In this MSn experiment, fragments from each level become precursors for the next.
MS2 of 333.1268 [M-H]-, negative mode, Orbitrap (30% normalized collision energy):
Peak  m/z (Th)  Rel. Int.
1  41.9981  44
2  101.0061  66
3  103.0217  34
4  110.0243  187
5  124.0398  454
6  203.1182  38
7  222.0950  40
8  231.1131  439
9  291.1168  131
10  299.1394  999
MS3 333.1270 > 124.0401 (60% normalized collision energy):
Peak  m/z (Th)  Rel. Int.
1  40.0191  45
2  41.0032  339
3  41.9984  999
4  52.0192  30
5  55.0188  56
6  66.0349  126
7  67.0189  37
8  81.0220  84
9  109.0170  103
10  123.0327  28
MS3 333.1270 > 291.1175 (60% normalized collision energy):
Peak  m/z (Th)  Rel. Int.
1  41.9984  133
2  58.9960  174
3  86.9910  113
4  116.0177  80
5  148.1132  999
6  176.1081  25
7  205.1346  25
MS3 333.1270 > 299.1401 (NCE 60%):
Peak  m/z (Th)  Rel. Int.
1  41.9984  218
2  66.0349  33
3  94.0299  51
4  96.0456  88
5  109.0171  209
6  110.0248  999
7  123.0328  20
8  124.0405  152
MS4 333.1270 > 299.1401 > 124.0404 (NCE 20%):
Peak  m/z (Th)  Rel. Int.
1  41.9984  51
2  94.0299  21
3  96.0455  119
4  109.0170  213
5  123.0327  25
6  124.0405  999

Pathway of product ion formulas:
C17H21N2O3S- -(C11H15NOS)-> C6H6NO2-
C17H21N2O3S- -(C2H2O)-> C15H19N2O2S-
C17H21N2O3S- -(H2S)-> C17H19N2O3- -(C11H13NO)-> C6H6NO2-
formula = C17H22N2O3S
smiles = CCCCc1ccc(NC(=O)CN2C(=O)CSC(C)C2=O)cc1
